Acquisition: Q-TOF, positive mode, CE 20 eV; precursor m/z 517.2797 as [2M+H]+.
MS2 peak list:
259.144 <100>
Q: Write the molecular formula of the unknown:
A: C15H18N2O2
Q: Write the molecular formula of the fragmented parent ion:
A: C30H37N4O4+
